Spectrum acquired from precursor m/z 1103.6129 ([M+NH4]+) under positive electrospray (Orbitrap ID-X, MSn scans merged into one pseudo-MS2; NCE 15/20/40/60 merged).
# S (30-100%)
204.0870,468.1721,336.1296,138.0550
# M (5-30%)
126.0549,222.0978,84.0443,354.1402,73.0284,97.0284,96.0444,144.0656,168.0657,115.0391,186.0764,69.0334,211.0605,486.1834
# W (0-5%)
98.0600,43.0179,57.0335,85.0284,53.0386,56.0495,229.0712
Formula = C54H87NO21
Smiles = CC(=O)NC1C(OC2CCC3(C)C(CCC4(C)C3CC=C3C5CC(C)(C)CCC5(C(=O)OC5OC(CO)C(O)C(O)C5O)CCC34C)C2(C)C)OC(COC2OCC(O)C(O)C2OC2OCC(O)C(O)C2O)C(O)C1O
